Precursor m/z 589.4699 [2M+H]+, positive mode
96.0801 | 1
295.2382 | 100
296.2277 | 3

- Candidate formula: C17H30N2O2
- Top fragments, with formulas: 295.2382 C17H31N2O2+
- Total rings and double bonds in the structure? 4
- Translate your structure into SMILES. CC(C)C1CC(N2CCCC2)CN1C(=O)CC1CCCO1
- MS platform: Bruker timsTOF Pro 2
- Energy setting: 20 eV
- Collision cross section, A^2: 252.5
